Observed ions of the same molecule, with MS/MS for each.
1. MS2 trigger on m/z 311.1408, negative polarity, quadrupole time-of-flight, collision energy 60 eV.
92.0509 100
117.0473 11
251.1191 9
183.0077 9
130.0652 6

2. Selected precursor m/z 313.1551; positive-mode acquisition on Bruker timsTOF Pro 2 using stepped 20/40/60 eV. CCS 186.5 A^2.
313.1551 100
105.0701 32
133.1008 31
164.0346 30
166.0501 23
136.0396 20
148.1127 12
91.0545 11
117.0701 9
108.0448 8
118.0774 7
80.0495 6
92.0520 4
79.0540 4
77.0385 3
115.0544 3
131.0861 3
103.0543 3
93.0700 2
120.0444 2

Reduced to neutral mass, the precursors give 312.1481 from 311.1408 as [M-H]-; 312.1478 from 313.1551 as [M+H]+.
formula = C18H20N2O3
fragments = from the [M+H]+ precursor, 166.0501 C8H8NO3+; 164.0346 C8H6NO3+; 136.0396 C7H6NO2+; 133.1008 C10H13+; 105.0701 C8H9+
smiles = Cc1ncc(C(=O)O)cc1C(=O)NCc1ccc(C(C)C)cc1
name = 6-methyl-5-({[4-(propan-2-yl)phenyl]methyl}carbamoyl)pyridine-3-carboxylic acid
